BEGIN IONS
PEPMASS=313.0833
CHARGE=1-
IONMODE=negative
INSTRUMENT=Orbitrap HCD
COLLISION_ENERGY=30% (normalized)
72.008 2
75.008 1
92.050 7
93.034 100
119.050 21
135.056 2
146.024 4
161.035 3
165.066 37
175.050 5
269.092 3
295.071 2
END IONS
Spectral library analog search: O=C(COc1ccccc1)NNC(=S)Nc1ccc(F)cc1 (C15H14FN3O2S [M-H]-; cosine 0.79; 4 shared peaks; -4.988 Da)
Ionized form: [M-H]-
Formula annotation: C16H14N2O5
What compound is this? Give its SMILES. O=C(COc1ccccc1)NNC(=O)c1ccccc1C(=O)O
